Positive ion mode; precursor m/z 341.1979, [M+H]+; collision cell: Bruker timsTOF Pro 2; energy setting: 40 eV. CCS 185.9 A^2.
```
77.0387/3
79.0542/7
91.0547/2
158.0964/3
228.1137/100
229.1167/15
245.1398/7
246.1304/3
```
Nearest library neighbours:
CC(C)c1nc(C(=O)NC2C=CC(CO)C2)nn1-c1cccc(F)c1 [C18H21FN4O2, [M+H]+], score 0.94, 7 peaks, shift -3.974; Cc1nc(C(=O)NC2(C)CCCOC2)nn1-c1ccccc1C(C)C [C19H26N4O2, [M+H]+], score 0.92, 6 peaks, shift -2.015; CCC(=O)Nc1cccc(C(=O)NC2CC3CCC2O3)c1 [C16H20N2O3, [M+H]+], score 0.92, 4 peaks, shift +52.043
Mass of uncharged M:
340.1899
Provide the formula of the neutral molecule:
C19H24N4O2
Structure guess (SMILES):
c1ccc(C(C)C)c(-n2nc(C(=O)NC3C=CC(CO)C3)nc2C)c1
